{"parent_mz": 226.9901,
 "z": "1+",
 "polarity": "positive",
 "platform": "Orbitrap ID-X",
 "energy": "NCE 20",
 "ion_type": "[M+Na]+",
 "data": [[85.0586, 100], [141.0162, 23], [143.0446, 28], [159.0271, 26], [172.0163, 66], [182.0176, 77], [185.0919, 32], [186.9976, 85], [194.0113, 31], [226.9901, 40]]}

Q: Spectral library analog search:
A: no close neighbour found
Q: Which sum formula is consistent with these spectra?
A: C7H9O3PS
Q: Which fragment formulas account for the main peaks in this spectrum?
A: 186.9976 C7H8O2PS+
Q: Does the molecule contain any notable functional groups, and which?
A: carboxylic acid; thiophene
Q: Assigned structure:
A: CP(C)(=O)c1ccc(C(=O)O)s1
